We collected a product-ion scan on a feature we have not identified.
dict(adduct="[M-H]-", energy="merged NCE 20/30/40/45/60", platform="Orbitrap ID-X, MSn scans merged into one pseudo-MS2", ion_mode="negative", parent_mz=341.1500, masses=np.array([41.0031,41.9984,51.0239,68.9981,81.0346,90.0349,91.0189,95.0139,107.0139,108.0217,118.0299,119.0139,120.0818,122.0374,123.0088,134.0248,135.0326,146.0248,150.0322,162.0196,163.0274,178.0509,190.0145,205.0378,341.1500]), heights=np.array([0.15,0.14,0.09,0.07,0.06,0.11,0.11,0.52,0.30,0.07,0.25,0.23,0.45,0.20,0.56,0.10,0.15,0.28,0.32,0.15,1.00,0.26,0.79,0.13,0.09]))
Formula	C19H22N2O4
Smiles	N(C(=O)CNC(=O)c1ccc(OC)c(OC)c1)c1cc(C)cc(C)c1
